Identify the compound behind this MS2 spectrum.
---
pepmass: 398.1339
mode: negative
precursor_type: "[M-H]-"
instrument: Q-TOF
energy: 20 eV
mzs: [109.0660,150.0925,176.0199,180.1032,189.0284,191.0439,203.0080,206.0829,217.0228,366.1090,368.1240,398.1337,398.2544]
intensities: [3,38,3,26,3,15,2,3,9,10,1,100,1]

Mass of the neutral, [M-H]- basis: 398.1339 + 1.0073 = 399.1412 Da
Entry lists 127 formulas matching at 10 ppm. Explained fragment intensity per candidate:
C13H18FN9O5 -0.8 ppm, 100%
C18H20F3N3O4 +1.5 ppm, 100%
C16H17N9O4 +2.1 ppm, 100%
Coverage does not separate C18H20F3N3O4 from C16H17N9O4; the formula is C18H20F3N3O4 (+1.5 ppm, RDBE 9).
How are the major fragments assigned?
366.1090 C17H15F3N3O3-, loss of methanol (CH4O)
217.0228 C8H4F3N2O2-, loss of C10H15NO2
191.0439 C7H6F3N2O-, loss of C11H13NO3
180.1032 C10H14NO2-, loss of C8H5F3N2O2
150.0925 C9H12NO-, loss of C9H7F3N2O3
Which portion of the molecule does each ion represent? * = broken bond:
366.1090 *c1cc(C(F)(F)F)ncc1NC(=O)N1CCOCC1c1ccc(CC)o1
217.0228 *C(=O)Nc1cnc(C(F)(F)F)cc1OC
191.0439 *Nc1cnc(C(F)(F)F)cc1OC
180.1032 *N1CCOCC1c1ccc(CC)o1
The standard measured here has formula C18H20F3N3O4 and structure CCc1ccc(C2COCCN2C(=O)Nc2cnc(C(F)(F)F)cc2OC)o1.
